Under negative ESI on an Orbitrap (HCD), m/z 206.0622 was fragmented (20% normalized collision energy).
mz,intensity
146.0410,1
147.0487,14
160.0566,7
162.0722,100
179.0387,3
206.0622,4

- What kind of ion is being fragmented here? [M-H]-
- Candidate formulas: C11H10FNO2 (-0.4 ppm), C6H11ClFN5 (+3.7 ppm)
- Predicted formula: C11H10FNO2
- Determine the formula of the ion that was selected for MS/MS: C11H9FNO2-
- Note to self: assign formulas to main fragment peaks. 162.0722 C10H9FN-; 160.0566 C10H7FN-; 147.0487 C9H6FN-
- What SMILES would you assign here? Cc1[nH]c2ccc(F)cc2c1CC(=O)O
